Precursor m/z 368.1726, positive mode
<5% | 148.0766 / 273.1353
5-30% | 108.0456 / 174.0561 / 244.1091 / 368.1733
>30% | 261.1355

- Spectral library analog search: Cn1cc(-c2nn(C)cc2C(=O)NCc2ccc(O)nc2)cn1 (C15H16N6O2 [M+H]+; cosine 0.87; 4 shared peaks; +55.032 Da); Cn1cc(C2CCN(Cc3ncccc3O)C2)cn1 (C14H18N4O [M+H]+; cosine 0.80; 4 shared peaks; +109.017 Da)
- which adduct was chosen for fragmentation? [M+H]+
- State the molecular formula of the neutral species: C19H21N5O3
- Write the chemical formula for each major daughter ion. 261.1355 C13H17N4O2+, 244.1091 C13H14N3O2+, 108.0456 C6H6NO+
- What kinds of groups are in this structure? amide, benzene ring, pyridine
- Structure, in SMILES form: Cc1c(C(=O)NCc2ccc(O)nc2)nnn1-c1ccc(OC(C)C)cc1
- Which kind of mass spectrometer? Bruker timsTOF Pro 2
- Which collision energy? 20 eV
- Collision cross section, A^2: 209.6
